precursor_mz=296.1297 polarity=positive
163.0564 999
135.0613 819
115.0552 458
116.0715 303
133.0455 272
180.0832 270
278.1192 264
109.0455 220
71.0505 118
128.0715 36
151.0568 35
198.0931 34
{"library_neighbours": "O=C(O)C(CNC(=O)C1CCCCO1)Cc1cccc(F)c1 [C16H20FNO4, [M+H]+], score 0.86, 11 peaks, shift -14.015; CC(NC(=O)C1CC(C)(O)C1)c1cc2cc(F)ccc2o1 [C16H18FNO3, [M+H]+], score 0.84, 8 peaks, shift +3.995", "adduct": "[M+H]+", "formula": "C15H18FNO4", "fragments": "278.1192 C15H17FNO3+, 180.0832 C10H11FNO+, 163.0564 C10H8FO+, 135.0613 C9H8F+, 133.0455 C9H6F+, 116.0715 C5H10NO2+, 109.0455 C7H6F+, 71.0505 C4H7O+", "smiles": "O=C(O)C(CNC(=O)C1CCCO1)Cc1cccc(F)c1", "name": "2-[(3-fluorophenyl)methyl]-3-[(oxolan-2-yl)formamido]propanoic acid", "instrument": "Bruker timsTOF Pro 2", "collision_energy": "20/40/60 eV combined", "ccs": "162.9"}
